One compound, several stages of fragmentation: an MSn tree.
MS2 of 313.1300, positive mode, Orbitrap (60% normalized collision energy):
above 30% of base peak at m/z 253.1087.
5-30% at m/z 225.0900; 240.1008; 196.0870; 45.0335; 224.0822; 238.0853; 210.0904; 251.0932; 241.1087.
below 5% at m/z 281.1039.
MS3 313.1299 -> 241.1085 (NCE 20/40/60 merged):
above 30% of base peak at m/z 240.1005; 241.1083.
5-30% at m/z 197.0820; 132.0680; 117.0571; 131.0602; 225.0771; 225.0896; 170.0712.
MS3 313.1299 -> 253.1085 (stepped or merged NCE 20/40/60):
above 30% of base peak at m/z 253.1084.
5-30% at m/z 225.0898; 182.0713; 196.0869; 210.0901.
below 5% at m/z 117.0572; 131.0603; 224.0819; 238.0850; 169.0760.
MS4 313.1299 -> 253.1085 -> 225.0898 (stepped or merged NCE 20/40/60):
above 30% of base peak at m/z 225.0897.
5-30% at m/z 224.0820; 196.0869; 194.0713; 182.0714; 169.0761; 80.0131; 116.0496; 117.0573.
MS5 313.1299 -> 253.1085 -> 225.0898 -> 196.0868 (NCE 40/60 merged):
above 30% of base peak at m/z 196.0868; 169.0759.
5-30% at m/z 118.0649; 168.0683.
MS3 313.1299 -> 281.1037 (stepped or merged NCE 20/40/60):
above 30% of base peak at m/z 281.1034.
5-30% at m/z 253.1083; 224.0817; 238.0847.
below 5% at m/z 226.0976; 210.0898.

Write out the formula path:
C16H17N4O3+ -(C3H4O2)-> C13H13N4O+
C16H17N4O3+ -(C2H4O2)-> C14H13N4O+ -(CH2N)-> C13H11N3O+ -(CHO)-> C12H10N3+
C16H17N4O3+ -(CH4O)-> C15H13N4O2+
Ion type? [M+H]+
MolecularFormula: C16H16N4O3
Predicted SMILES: COCC(=O)Nc1ccc(-c2cn3nc(OC)ccc3n2)cc1
